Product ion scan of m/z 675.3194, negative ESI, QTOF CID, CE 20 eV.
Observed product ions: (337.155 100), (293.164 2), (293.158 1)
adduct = [2M-H]-
neutral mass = 338.1630
formula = C20H22N2O3
fragments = 337.155 C20H21N2O3-
smiles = Cc1nc(C(=O)N(Cc2ccccc2)C(C)C2CC2)ccc1C(=O)O
